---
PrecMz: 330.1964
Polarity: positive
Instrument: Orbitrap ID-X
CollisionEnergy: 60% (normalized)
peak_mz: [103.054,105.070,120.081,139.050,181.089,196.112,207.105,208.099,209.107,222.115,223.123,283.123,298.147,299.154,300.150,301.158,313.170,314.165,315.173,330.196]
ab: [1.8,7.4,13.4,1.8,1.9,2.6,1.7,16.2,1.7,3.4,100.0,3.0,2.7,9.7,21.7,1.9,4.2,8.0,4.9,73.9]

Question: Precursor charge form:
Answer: [M+H]+
Question: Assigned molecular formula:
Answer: C22H23N3
Question: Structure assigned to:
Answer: new fuchsin free base
Question: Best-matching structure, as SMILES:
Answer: CC1=CC(=C(c2ccc(N)c(C)c2)c2ccc(N)c(C)c2)C=CC1=N
